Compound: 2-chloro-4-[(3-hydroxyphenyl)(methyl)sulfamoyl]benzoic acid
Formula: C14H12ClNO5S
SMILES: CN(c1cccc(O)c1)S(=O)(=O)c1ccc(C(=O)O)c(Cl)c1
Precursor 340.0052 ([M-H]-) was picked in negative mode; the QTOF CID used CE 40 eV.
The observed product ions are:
174.9627 999 <C6H4ClO2S->; 175.0321 771; 111.0007 489 <C6H4Cl->; 232.0541 171; 216.0217 150; 181.0526 103; 120.0451 83 <C7H6NO->; 176.0309 79; 217.0297 54; 126.9959 45 <C6H4ClO->; 177.0116 34.
CCS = 164.0
